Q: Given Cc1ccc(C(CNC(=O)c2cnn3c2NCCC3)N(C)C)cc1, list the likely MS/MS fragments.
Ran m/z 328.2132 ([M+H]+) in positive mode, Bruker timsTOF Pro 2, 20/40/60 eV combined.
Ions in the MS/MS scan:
m/e	norm. int.
122.035	13
150.067	100
283.156	19
328.214	2
Ion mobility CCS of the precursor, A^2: 185.6
